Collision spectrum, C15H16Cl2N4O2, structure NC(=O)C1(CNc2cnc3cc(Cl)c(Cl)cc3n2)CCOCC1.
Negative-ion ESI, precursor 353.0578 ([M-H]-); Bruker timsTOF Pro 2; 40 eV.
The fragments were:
5-30%: [98.061 [C5H8NO-], 108.045 [C6H6NO-], 110.061 [C6H8NO-], 184.968, 278.026 [C13H10Cl2N3-], 308.037 [C14H12Cl2N3O-], 335.047 [C15H13Cl2N4O-], 353.058 [C15H15Cl2N4O2-]]
30-100%: [126.055 [C6H8NO2-], 128.071 [C6H10NO2-], 211.979 [C8H4Cl2N3-], 224.986]
Collision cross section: 181.6
